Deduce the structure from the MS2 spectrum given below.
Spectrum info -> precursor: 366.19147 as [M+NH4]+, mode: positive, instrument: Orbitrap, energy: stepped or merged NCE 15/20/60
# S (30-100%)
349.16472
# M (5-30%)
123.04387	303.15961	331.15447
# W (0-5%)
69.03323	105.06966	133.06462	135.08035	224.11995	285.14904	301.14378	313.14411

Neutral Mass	348.1573
Fragments	349.16472 C19H25O6+; 331.15447 C19H23O5+; 303.15961 C18H23O4+; 301.14378 C18H21O4+; 123.04387 C7H7O2+; 69.03323 C4H5O+
Neutral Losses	H3N (ammonia from the adduct) to 349.16472
Formula	C19H24O6
Np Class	Terpenoids / Triterpenoids / Quassinoids
Smiles	CC1=CC(=O)C(O)C2(C)C1CC(=O)C1(C)C3C(=O)OC(C3C)C(O)C12
Name	Eurycomalactone
